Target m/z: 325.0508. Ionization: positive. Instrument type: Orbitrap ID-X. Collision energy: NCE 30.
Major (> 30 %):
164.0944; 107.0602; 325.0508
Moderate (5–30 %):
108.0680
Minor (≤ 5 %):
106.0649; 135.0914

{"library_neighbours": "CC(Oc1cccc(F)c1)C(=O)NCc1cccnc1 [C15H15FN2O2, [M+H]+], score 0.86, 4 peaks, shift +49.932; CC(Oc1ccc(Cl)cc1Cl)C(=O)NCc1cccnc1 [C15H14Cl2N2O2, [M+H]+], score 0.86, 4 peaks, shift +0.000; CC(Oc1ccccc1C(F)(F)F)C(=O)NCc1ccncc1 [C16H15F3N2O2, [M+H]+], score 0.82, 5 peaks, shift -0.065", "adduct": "[M+H]+", "formula": "C15H14Cl2N2O2", "smiles": "CC(Oc1ccc(Cl)cc1Cl)C(=O)NCc1ccncc1"}
